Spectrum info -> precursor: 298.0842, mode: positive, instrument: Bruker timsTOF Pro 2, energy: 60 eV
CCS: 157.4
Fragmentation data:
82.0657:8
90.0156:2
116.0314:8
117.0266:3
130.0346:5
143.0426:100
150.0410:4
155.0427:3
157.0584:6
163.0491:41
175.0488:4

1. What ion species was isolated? [M+H]+
2. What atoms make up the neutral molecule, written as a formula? C10H14F3N3O2S
3. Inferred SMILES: CS(=O)(=O)N1CCC(c2ncc(C(F)(F)F)[nH]2)CC1
